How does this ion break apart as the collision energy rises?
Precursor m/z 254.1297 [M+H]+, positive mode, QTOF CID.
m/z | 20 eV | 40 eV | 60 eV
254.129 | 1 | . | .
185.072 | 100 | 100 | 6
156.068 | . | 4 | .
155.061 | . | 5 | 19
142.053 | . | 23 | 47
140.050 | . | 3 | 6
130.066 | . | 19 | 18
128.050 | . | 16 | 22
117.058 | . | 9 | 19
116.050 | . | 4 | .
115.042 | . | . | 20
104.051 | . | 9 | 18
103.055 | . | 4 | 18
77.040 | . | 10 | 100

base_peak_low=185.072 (C11H9N2O+); base_peak_high=77.040 (C6H5+)
Fragments	185.072 C11H9N2O+; 155.061 C10H7N2+; 142.053 C9H6N2+; 128.050 C9H6N+; 77.040 C6H5+
Formula	C15H15N3O
Smiles	C#CCN(C)C(=O)c1nn(-c2ccccc2)cc1C
